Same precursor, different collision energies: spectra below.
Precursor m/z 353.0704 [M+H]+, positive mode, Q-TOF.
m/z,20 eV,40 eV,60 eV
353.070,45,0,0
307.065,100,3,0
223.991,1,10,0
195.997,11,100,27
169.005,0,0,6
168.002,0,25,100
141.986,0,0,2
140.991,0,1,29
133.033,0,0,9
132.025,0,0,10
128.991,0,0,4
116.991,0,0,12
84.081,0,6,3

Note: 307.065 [C15H13ClFN2O2+] is the top peak at low CE, replaced by 168.002 [C8H4ClFN+] once the energy is high.
For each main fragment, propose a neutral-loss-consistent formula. 307.065 C15H13ClFN2O2+; 195.997 C9H4ClFNO+; 168.002 C8H4ClFN+
MolecularFormula: C16H14ClFN2O4
Proposed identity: 1-[3-(3-chloro-2-fluorophenyl)-1,2-oxazole-5-carbonyl]-3-methylpyrrolidine-3-carboxylic acid
Which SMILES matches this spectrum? CC1(C(=O)O)CCN(C(=O)c2cc(-c3cccc(Cl)c3F)no2)C1
